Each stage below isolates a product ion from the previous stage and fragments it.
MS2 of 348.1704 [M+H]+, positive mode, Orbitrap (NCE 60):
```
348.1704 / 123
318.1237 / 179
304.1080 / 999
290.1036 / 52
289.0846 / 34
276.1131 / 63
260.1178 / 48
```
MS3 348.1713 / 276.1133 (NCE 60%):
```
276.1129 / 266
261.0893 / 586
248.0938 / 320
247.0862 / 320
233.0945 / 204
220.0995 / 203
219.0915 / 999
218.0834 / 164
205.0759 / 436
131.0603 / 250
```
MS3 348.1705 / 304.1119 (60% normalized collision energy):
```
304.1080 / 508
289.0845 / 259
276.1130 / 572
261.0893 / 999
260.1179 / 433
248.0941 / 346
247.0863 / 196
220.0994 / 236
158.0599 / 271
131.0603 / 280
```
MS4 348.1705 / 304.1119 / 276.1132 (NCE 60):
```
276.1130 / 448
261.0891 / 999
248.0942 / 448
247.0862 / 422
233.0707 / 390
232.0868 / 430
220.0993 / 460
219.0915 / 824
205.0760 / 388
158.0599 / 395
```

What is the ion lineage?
C21H22N3O2+, minus C4H8O gives C17H14N3O+
Question: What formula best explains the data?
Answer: C21H21N3O2
Question: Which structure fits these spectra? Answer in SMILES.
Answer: CCN(CC)c1ccc2cc(-c3nc4ccccc4n3C)c(=O)oc2c1
Question: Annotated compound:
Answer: Coumarin 30
